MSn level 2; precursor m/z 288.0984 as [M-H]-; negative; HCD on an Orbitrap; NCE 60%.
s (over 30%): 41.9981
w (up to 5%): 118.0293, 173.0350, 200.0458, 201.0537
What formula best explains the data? C14H15N3O4. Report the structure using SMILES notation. COc1cccc(-c2noc(N3CCCC3C(=O)O)n2)c1.
